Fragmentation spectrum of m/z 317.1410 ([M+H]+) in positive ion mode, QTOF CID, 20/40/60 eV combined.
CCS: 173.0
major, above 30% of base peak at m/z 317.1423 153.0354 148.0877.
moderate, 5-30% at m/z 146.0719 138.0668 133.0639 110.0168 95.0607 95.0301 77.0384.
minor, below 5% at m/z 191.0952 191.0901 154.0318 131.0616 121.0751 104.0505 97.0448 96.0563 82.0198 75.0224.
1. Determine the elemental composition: C16H17FN4O2
2. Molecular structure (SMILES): COc1ccc(C(=O)N2CCCC2c2ccc(N)nn2)c(F)c1
